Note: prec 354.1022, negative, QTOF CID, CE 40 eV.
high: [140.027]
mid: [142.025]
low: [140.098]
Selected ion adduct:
[M-H]-
Candidate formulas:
C19H18ClN3O2 (+2.0 ppm), C14H18ClF4N3O (+5.7 ppm), C12H15ClFN9O (+6.4 ppm), C9H22ClN9S2 (-9.4 ppm); 84 CHNOPSFCl formulas within 10 ppm
Neutral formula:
C19H18ClN3O2
Exercise: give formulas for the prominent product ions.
140.027 C7H7ClN-
What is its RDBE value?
12
Deduced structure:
Cc1cc(Cl)ccc1NC(=O)CCCc1nc(-c2ccccc2)no1
Assigned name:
N-(4-chloro-2-methylphenyl)-4-(3-phenyl-1,2,4-oxadiazol-5-yl)butanamide
